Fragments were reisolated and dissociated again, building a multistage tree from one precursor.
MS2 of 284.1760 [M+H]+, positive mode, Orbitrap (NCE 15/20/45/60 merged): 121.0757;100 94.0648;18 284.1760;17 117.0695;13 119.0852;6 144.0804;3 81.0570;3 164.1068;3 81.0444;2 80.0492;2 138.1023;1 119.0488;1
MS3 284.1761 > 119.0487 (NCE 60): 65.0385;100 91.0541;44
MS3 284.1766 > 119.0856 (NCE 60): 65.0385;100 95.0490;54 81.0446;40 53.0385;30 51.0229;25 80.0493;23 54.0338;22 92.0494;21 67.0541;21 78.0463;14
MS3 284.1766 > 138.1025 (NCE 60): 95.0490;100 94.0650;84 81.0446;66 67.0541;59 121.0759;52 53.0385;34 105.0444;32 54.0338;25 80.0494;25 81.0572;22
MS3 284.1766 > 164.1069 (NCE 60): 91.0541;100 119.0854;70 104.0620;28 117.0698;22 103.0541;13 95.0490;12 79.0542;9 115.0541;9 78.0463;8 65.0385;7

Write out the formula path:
C17H22N3O+ -(C9H15N3)-> C8H7O+
C17H22N3O+ -(C8H11N3O)-> C9H11+
C17H22N3O+ -(C10H10O)-> C7H12N3+
C17H22N3O+ -(C7H8N2)-> C10H14NO+
Empirical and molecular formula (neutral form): C17H21N3O. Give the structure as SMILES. CCc1cccc(CC(=O)NC2CCCc3cn[nH]c32)c1.
